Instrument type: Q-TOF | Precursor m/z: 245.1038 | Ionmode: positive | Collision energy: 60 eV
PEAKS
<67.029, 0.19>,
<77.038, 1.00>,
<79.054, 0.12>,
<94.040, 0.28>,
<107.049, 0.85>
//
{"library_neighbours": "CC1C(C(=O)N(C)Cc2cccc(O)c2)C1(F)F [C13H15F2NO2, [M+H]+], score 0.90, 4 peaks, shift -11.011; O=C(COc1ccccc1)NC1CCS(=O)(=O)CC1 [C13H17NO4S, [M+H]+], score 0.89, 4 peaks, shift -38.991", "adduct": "[M+H]+", "candidate_formulas": "C6H18Cl2N6 (-2.0 ppm), C12H12N4O2 (+2.0 ppm), C9H13FN4O3 (-2.6 ppm), C12H20OS2 (+4.0 ppm), C6H14F2N4O4 (-7.3 ppm); 15 CHNOPSFCl formulas within 10 ppm", "formula": "C12H12N4O2", "fragments": "107.049 C7H7O+; 94.040 C4H4N3+; 79.054 C6H7+; 77.038 C6H5+", "diagnostic_ions": "107.049 = hydroxybenzyl, 77.038 = phenyl", "smiles": "Nc1nccnc1C(=O)NCc1ccc(O)cc1"}
